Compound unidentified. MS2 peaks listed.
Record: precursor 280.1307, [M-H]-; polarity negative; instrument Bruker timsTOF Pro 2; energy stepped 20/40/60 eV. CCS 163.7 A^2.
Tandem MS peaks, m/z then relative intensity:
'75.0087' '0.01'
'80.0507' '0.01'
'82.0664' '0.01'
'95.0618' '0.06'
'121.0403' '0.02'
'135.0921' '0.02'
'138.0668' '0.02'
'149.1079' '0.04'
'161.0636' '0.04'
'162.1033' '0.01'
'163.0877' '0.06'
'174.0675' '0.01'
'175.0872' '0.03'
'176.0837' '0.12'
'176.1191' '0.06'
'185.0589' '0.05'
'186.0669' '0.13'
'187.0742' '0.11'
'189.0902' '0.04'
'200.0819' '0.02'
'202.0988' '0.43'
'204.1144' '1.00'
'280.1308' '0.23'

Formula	C13H19N3O4
Groups	carboxylic acid; amide; methoxy; pyrrolidine; pyrazole
Smiles	COCC1(C(=O)O)CCCN1C(=O)c1cn(C)nc1C
